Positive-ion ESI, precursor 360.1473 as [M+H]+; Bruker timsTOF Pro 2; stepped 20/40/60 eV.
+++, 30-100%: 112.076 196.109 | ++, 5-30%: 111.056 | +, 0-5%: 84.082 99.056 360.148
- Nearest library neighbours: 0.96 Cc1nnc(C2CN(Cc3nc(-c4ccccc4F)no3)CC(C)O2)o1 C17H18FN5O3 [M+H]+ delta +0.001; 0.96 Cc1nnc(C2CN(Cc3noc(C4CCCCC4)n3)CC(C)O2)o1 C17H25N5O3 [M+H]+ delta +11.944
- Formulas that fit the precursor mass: C17H18FN5O3 (+1.8 ppm), C12H19ClFN9O (+4.2 ppm), C18H27Cl2NO2 (-5.2 ppm), C14H28Cl2FN3S (+9.8 ppm); 67 CHNOPSFCl formulas within 10 ppm
- Which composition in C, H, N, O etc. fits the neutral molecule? C17H18FN5O3
- What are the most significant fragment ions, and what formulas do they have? 112.076 C6H10NO+
- Neutral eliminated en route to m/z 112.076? C11H9FN4O2
- Canonical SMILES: Cc1nnc(C2CN(Cc3nc(-c4ccc(F)cc4)no3)CC(C)O2)o1
